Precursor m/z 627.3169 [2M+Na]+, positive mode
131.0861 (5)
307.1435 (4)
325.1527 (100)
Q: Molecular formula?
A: C17H22N2O3
Q: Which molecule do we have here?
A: N-(1-hydroxypropan-2-yl)-N-methyl-3-[5-(4-methylphenyl)-1,3-oxazol-2-yl]propanamide
Q: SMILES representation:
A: CN(C(=O)CCc1ncc(-c2ccc(C)cc2)o1)C(C)CO
Q: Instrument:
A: Bruker timsTOF Pro 2
Q: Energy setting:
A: 60 eV
Q: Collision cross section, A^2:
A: 251.4
